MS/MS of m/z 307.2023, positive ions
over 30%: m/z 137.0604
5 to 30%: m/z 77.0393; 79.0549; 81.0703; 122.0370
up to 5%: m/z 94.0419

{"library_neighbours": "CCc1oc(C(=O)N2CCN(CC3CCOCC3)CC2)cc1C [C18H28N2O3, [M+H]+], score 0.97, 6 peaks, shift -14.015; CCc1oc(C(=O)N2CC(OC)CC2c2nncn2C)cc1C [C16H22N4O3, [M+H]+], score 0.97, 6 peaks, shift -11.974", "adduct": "[M+H]+", "formula": "C17H26N2O3", "precursor_ion": "C17H27N2O3+", "fragments": "137.0604 C8H9O2+, 122.0370 C7H6O2+, 81.0703 C6H9+, 79.0549 C6H7+, 77.0393 C6H5+", "rdbe": "6", "smiles": "CCc1oc(C(=O)N2CCN(CC3CCOC3)CC2)cc1C", "instrument": "Bruker timsTOF Pro 2", "collision_energy": "60 eV", "ccs": "179.9"}
